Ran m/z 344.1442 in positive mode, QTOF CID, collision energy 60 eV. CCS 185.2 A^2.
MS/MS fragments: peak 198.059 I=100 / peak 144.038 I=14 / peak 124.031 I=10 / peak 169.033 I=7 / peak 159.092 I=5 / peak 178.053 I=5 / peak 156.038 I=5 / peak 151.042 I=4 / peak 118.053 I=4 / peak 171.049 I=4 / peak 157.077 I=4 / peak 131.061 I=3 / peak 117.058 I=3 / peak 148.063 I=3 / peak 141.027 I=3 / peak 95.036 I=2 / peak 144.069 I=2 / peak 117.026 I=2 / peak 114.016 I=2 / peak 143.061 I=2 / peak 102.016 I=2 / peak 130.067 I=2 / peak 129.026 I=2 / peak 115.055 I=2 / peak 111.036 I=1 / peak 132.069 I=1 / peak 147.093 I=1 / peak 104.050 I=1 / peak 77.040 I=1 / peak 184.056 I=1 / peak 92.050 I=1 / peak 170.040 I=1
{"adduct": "[M+H]+", "neutral_mass": "343.1357", "formula": "C16H15F2N7", "smiles": "FC(F)c1cc(N2CC(c3ncc(C4CC4)cn3)C2)n2ncnc2n1"}
